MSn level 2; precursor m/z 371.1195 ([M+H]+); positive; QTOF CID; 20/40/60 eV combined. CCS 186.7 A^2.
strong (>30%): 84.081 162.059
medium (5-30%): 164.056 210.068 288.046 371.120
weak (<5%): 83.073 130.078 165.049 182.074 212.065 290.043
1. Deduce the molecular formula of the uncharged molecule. C17H23ClN2O3S
2. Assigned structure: CS(=O)(=O)N1CCCCC1C(=O)N1CCC(c2ccc(Cl)cc2)C1
